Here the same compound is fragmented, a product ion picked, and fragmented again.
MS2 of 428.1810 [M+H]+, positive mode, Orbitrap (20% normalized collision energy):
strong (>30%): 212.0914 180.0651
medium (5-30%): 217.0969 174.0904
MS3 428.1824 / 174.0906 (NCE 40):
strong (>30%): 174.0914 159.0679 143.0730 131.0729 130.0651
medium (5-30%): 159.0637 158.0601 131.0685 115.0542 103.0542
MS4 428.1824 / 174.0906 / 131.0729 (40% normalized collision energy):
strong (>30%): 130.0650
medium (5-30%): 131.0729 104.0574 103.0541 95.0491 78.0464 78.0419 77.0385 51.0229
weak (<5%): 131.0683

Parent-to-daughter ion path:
C22H26N3O6+, minus C11H14N2O5 gives C11H12NO+, minus C2H3O gives C9H9N+
Empirical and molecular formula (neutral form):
C22H25N3O6
Which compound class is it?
Benzene and substituted derivatives / Benzoic acids and derivatives
Report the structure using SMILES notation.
c1(NC(=O)NCCc2c[nH]c3ccc(OC)cc23)cc(OC)c(OC)cc1C(=O)OC
